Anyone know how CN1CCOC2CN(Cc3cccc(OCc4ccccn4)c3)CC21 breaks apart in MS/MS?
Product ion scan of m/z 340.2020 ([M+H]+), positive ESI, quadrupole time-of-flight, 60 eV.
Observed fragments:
92.0502(100.0%) = C6H6N+|170.0970(71.7%) = C12H12N+|154.0656(66.5%) = C11H8N+|196.0762(58.6%) = C13H10NO+|168.0813(51.8%) = C12H10N+|183.0684(47.0%) = C12H9NO+|180.0818(45.4%) = C13H10N+|198.0919(34.4%) = C13H12NO+|91.0548(19.9%) = C7H7+|167.0739(15.5%) = C12H9N+|152.0627(14.0%)|78.0344(13.6%) = C5H4N+|130.0659(11.7%) = C9H8N+|128.0613(10.2%)|105.0341(10.2%) = C7H5O+|153.0696(8.6%)|112.0758(7.2%) = C6H10NO+|117.0577(6.9%) = C8H7N+|65.0399(6.2%) = C5H5+|142.0654(4.7%) = C10H8N+
Collision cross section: 179.9
